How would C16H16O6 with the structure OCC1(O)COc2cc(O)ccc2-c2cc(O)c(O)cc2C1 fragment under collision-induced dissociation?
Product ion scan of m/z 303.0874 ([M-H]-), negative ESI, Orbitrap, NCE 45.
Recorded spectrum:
> 231.066 = 100
> 230.058 = 53
> 229.050 = 32
> 243.065 = 31
> 213.055 = 24
> 215.034 = 23
> 216.042 = 22
> 212.047 = 21
